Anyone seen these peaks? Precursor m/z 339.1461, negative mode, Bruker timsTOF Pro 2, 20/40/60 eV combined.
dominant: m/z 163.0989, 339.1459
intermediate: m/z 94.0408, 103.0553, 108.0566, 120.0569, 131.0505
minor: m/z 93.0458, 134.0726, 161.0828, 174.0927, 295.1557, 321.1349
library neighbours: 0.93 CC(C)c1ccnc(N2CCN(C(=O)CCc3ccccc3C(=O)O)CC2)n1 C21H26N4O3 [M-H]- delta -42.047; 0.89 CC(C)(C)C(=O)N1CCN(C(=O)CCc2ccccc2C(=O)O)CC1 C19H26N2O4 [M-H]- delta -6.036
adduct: [M-H]-
formula: C18H20N4O3
groups: carboxylic acid; amide; benzene ring; piperazine; pyrimidine
smiles: C(=O)(O)c1ccccc1CCC(=O)N1CCN(c2ncccn2)CC1
name: 2-{3-oxo-3-[4-(pyrimidin-2-yl)piperazin-1-yl]propyl}benzoic acid
